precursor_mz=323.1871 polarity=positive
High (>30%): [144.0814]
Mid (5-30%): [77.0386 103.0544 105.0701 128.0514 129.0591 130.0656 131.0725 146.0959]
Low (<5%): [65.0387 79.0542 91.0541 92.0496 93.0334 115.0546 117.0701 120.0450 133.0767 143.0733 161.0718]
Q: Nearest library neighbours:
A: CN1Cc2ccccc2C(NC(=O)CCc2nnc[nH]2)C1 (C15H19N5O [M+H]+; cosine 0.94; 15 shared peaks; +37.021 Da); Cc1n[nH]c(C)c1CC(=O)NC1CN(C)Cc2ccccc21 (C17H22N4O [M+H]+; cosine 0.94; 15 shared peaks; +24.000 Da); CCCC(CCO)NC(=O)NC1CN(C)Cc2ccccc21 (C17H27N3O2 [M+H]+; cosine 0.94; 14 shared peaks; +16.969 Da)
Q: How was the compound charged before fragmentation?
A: [M+H]+
Q: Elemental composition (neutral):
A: C19H22N4O
Q: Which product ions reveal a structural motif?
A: 77.0386 = phenyl
Q: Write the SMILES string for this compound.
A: Cc1ncc(C(=O)NC2CN(C)Cc3ccccc32)c(C2CC2)n1
Q: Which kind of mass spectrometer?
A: Bruker timsTOF Pro 2
Q: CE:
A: 60 eV
Q: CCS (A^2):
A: 180.2
